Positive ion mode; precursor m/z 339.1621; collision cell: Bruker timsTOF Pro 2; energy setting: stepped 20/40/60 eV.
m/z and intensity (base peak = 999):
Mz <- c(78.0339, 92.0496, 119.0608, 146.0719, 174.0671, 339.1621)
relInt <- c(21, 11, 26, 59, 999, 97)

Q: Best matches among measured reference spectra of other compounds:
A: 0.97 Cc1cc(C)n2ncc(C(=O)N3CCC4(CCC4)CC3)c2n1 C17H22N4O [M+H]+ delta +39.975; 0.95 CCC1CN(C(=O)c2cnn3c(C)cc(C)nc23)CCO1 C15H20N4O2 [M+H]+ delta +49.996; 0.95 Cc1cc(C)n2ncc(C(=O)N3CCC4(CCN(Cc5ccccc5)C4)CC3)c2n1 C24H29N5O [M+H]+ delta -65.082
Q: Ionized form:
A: [M+H]+
Q: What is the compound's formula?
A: C19H19FN4O
Q: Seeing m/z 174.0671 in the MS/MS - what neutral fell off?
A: C10H12FN
Q: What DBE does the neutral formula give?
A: 12
Q: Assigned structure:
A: Cc1cc(C)n2ncc(C(=O)N3CCCC3c3ccc(F)cc3)c2n1
